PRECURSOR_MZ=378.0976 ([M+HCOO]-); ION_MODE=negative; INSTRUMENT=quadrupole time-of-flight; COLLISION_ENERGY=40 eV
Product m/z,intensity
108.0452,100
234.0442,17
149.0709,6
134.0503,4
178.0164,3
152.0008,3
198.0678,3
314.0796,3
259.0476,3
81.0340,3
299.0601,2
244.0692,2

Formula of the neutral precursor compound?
C15H16ClN5O2
Elucidated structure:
c1(N2CCCC(O)(Cc3nc(C)no3)C2)ccc(Cl)c(C#N)n1
